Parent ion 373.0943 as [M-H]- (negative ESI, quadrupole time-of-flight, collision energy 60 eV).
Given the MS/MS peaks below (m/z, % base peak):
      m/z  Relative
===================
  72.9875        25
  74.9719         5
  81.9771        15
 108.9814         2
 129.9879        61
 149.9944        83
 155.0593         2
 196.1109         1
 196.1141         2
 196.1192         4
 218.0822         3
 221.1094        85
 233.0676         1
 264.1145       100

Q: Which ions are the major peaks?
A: 149.9944 C3H2F2N3S-, 129.9879 C3HFN3S-
Q: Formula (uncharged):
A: C18H16F2N4OS
Q: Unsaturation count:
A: 12
Q: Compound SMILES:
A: Cc1ccc2nc3c(c(C(=O)Nc4nnc(C(F)F)s4)c2c1)CCCC3
